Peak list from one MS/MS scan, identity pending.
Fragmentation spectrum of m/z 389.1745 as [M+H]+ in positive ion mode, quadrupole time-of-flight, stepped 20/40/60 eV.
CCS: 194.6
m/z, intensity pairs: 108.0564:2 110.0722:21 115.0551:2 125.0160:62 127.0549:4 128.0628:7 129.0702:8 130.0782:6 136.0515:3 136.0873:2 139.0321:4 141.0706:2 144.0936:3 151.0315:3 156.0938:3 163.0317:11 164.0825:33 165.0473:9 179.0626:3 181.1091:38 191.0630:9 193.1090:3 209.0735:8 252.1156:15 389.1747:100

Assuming [M+H]+, subtracting the adduct gives 389.1745 - 1.0073 = 388.1672 Da for the neutral.
Taking C20H25ClN4O2 from the 107 candidates at 10 ppm (+1.6 ppm error, RDBE 10).
Fragment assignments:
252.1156 C14H19ClNO+, loss of C6H7N3O
181.1091 C8H13N4O+, loss of C12H13ClO
164.0825 C8H10N3O+, loss of C12H16ClNO
125.0160 C7H6Cl+, loss of C13H20N4O2; chlorobenzyl
110.0722 C5H8N3+, loss of C15H18ClNO2
Give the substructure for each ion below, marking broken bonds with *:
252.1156 *CC(*)NCC1(c2ccccc2Cl)CCOCC1
181.1091 *NC1CCN(c2cnn(C)c2)C1=O
164.0825 *C1CCN(c2cnn(C)c2)C1=O
110.0722 *CN(*)c1cnn(C)c1
All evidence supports C20H25ClN4O2 with the connectivity Cn1cc(N2CCC(NCC3(c4ccccc4Cl)CCOCC3)C2=O)cn1.
